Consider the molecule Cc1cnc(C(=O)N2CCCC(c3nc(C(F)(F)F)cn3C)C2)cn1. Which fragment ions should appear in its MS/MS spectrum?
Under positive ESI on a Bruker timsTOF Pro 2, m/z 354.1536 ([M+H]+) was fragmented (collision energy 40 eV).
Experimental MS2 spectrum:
strong	195.0939, 93.0452 [C5H5N2+], 334.1484 [C16H18F2N5O+], 217.0957 [C10H12F3N2+], 175.0881 [C10H11N2O+]
medium	268.1566, 121.0405 [C6H5N2O+], 294.1361 [C16H16N5O+], 314.1424 [C16H17FN5O+], 215.0999, 177.0644 [C7H8F3N2+], 197.0891
